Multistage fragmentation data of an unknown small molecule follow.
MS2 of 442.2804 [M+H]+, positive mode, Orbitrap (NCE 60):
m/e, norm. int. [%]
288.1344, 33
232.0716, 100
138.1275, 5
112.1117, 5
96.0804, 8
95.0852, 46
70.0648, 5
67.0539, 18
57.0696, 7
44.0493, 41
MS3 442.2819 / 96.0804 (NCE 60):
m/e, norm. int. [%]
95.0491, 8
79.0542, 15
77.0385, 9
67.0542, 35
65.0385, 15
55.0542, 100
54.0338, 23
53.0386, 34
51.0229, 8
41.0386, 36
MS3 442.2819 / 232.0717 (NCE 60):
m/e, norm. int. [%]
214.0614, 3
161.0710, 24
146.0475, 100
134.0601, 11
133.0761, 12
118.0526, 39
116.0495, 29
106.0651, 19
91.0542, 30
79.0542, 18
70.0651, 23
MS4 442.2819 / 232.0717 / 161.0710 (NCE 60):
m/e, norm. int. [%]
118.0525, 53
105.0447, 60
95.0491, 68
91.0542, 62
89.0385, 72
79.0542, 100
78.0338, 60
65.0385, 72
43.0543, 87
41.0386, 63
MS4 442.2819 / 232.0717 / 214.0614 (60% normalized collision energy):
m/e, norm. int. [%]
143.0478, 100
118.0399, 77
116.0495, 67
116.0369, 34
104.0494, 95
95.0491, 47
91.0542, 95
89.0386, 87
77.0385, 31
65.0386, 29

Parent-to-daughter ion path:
C24H36N5O3+, minus C18H26N4O3 gives C6H10N+
C24H36N5O3+, minus C13H26N2 gives C11H10N3O3+, minus H2O gives C11H8N3O2+
formula	C24H35N5O3
smiles	CC(C)Cn1c(=O)[nH]c(=O)c2c(C(=O)N3CCCC34CCN(C)CC4)cc(C(C)C)nc21
